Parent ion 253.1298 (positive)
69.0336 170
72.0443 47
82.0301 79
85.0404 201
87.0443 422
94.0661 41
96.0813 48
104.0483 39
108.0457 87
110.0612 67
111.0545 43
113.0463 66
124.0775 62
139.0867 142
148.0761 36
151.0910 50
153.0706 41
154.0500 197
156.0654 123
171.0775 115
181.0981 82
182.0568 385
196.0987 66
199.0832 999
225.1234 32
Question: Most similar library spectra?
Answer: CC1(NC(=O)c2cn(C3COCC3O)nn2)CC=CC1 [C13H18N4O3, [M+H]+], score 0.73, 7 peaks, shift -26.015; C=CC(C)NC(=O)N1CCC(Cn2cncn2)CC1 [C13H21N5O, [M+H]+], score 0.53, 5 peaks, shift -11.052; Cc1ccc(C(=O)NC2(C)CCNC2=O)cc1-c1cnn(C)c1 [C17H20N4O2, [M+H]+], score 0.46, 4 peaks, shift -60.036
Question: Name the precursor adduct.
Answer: [M+H]+
Question: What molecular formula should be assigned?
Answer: C11H16N4O3
Question: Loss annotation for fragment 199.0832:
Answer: C4H6
Question: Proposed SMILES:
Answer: CC=CCNC(=O)c1cn(C2COCC2O)nn1
Question: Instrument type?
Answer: Bruker timsTOF Pro 2
Question: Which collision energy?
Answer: stepped 20/40/60 eV
Question: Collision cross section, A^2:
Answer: 233.0
